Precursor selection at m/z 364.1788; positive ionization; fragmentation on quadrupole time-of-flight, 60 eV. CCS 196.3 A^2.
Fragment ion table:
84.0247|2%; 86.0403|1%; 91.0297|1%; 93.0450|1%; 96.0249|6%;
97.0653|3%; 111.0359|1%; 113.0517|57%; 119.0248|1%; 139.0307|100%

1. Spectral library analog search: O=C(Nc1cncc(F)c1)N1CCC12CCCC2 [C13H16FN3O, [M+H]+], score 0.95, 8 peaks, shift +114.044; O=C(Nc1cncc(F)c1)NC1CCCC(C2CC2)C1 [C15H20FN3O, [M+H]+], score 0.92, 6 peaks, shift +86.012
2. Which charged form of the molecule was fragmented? [M+H]+
3. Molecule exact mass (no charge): 363.1707
4. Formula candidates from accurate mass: C12H25F4N5OS (-0.2 ppm), C17H22FN5O3 (+2.4 ppm), C25H21N3 (-5.6 ppm), C13H28ClF2N3O4 (-5.8 ppm); 54 CHNOPSFCl formulas within 10 ppm
5. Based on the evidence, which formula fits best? C17H22FN5O3
6. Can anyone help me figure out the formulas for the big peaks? 139.0307 C6H4FN2O+; 113.0517 C5H6FN2+; 96.0249 C5H3FN+
7. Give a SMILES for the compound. CC(C)c1noc(C(NC(=O)Nc2ccncc2F)C2CCOCC2)n1
8. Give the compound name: 3-(3-fluoropyridin-4-yl)-1-[(oxan-4-yl)[3-(propan-2-yl)-1,2,4-oxadiazol-5-yl]methyl]urea
